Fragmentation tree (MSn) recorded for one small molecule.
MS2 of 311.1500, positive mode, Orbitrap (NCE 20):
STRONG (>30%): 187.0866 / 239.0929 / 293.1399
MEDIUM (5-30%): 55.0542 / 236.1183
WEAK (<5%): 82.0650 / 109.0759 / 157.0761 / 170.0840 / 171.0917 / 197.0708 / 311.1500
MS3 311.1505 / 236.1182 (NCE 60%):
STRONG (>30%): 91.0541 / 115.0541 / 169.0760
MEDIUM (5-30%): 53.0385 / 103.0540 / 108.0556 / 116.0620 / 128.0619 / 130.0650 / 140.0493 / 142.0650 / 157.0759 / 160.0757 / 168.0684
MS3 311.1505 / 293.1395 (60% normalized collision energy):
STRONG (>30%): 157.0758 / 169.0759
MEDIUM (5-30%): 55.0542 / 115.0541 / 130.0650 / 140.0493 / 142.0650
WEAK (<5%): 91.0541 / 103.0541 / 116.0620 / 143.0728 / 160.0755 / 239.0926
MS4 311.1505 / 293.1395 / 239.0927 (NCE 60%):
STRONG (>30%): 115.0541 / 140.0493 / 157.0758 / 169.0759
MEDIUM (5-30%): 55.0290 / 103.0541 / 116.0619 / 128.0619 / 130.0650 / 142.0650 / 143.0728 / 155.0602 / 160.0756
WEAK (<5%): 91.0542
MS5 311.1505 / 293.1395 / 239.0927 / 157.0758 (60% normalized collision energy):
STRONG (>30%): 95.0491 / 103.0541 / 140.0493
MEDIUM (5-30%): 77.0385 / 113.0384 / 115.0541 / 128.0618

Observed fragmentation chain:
C17H19N4O2+, minus H2O gives C17H17N4O+, minus C4H6 gives C13H11N4O+, minus C3H2N2O gives C10H9N2+
How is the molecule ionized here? [M+H]+. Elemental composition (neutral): C17H18N4O2. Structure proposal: c1ccc(C(O)c2cnn(Cc3nc(CC4CC4)no3)c2)cc1.
